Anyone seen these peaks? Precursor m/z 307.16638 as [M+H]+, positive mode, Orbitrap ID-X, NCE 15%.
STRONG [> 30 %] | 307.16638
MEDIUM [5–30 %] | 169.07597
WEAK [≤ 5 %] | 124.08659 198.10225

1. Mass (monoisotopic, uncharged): 306.1593
2. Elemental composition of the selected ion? C17H19N6+
3. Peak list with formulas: 169.07597 C11H9N2+
4. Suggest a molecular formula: C17H18N6
5. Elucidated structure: c1ncc(-c2ccc(CN3CC(Cn4cncn4)C3)cc2)cn1
